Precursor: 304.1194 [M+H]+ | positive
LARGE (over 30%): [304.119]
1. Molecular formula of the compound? C17H13N5O
2. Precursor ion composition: C17H14N5O+
3. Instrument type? Orbitrap ID-X
4. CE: NCE 20
